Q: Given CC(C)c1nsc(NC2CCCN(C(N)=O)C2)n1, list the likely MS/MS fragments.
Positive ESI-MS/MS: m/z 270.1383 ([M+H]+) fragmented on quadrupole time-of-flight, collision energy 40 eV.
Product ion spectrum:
Peak m/z    norm. int.  annotation
84.0806     20          C5H10N+
102.0372    24
108.0689    21          C6H8N2+
109.0764    38          C6H9N2+
114.0375    61
141.0481    41          C6H9N2S+
156.0593    57          C6H10N3S+
157.0434    20
182.0751    21          C8H12N3S+
184.0543    22
210.1062    100         C10H16N3S+
253.1113    46          C11H17N4OS+
